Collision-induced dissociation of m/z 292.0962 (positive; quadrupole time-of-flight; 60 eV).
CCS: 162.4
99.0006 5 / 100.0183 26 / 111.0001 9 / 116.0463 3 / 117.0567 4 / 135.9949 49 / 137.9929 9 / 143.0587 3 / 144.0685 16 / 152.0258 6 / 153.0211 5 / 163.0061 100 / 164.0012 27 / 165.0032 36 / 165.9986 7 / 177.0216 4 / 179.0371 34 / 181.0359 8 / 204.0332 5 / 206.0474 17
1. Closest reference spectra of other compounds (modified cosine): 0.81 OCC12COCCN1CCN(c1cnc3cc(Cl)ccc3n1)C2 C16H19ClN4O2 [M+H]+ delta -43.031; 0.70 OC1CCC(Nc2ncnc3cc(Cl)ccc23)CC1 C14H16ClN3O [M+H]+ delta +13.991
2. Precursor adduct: [M+H]+
3. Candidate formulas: C13H14ClN5O (+0.8 ppm), C10H15ClFN5O2 (-3.1 ppm), C12H18ClNO5 (+5.4 ppm), C10H20ClF2NO2S (+6.1 ppm); 41 CHNOPSFCl formulas within 10 ppm
4. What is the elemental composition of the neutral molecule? C13H14ClN5O
5. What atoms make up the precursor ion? C13H15ClN5O+
6. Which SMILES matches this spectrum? NC(=O)N1CCN(c2cnc3cc(Cl)ccc3n2)CC1
7. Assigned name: 4-(6-chloroquinoxalin-2-yl)piperazine-1-carboxamide
